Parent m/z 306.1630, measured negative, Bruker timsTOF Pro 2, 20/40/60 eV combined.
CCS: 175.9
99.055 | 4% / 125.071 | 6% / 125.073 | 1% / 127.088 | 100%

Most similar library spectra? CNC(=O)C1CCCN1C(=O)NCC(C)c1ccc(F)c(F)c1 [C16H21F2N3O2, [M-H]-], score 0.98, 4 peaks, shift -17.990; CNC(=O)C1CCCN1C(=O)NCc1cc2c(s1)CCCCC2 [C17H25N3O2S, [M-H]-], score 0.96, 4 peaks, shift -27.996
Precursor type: [M-H]-
Anyone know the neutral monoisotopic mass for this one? 307.1696
What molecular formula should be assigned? C16H22FN3O2
Structural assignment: CNC(=O)C1CCCN1C(=O)NCCCc1cccc(F)c1
